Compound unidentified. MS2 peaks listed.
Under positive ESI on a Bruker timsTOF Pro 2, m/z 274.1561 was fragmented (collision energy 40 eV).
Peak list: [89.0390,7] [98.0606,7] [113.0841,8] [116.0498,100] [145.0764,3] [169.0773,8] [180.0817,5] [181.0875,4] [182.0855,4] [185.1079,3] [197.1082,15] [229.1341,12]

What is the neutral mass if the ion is [M+H]+? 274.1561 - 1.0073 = 273.1488 Da.
Neutral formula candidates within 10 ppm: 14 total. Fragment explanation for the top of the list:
C12H20FN3O3 -0.2 ppm, 24%
C15H19N3O2 +4.0 ppm, 88%
C10H17F2N7 -9.2 ppm, 17%
C8H16FN9O +9.7 ppm, 32%
The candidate C15H19N3O2 wins on explained fragment intensity; error +4.0 ppm, RDBE 8.
Interpretation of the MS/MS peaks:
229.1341 C14H17N2O+, loss of formamide (or NH3 + CO) (CH3NO)
197.1082 C13H13N2+, loss of C2H7NO2
182.0855 C12H10N2+, loss of C3H10NO2
180.0817 C13H10N+, loss of C2H10N2O2
169.0773 C11H9N2+, loss of C4H11NO2
116.0498 C8H6N+, loss of C7H14N2O2
113.0841 C6H11NO+, loss of C9H9N2O
98.0606 C5H8NO+, loss of C10H12N2O
89.0390 C7H5+, loss of C8H15N3O2
Conclusion: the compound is COCC1(C(N)=O)CCCN1Cc1ccccc1C#N, formula C15H19N3O2.
